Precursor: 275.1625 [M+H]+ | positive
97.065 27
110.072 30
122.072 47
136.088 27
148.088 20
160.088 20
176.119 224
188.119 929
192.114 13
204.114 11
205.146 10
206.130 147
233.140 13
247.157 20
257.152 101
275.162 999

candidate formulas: C13H18N6O (+3.7 ppm), C13H26N2S2 (+5.4 ppm), C17H22O3 (-6.1 ppm), C12H22N2O5 (+8.6 ppm), C10H22N6OS (-8.6 ppm); 14 CHNOPSFCl formulas within 10 ppm
formula: C13H18N6O
smiles: Cc1ccnc(N2CCCC(O)(Cn3ccnn3)C2)n1
name: 1-(4-methylpyrimidin-2-yl)-3-[(1H-1,2,3-triazol-1-yl)methyl]piperidin-3-ol
instrument: Bruker timsTOF Pro 2
collision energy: 20 eV
ccs: 156.8
